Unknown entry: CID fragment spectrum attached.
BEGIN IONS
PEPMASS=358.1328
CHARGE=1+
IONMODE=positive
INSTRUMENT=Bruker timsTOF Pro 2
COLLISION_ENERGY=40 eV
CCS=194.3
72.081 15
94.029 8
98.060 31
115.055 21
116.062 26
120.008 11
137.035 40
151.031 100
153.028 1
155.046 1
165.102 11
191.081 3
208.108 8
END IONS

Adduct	[M+H]+
Neutral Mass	357.1244
Formula	C19H20ClN3O2
Smiles	O=C(NC1CCc2c(Cl)cccc21)c1c[nH]c(C(=O)N2CCCC2)c1
